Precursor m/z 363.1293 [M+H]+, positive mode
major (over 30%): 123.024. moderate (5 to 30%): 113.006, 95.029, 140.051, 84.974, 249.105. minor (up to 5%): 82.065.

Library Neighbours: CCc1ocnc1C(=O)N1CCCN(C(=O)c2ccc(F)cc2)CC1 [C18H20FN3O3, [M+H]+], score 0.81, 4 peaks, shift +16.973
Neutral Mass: 362.1213
Formula: C17H19FN4O2S
Precursor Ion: C17H20FN4O2S+
Smiles: CCc1nnsc1C(=O)N1CCC(NC(=O)c2ccc(F)cc2)CC1
Instrument: Bruker timsTOF Pro 2
Collision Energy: 40 eV
Ccs: 185.5
